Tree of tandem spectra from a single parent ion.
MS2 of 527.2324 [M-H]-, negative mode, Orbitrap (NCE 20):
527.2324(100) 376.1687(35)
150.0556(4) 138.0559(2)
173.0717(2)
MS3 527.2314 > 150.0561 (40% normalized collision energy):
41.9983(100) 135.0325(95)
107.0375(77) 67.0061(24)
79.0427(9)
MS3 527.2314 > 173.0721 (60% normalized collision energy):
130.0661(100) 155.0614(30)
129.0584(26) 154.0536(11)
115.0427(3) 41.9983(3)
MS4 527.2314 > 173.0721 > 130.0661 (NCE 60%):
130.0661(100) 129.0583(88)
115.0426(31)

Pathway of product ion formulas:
C27H35N4O5S- -(C19H27N3O3S)-> C8H8NO2-
C27H35N4O5S- -(C17H26N2O4S)-> C10H9N2O- -(CHNO)-> C9H8N-
Formula: C27H36N4O5S
Smiles: CCS(=O)(=O)N1CCC(C(C)n2c(C)c(C(=O)NCc3c(OC)cc(C)[nH]c3=O)c3ccccc32)CC1
